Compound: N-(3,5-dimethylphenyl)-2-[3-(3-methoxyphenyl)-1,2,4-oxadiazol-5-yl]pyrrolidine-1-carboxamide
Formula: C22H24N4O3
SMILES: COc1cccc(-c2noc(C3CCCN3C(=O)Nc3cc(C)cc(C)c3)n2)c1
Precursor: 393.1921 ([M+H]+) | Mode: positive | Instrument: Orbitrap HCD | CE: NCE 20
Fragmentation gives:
70.0649 | 100 C4H8N+; 175.0502 | 16 C9H7N2O2+; 244.1080 | 20 C13H14N3O2+; 246.1237 | 11 C13H16N3O2+
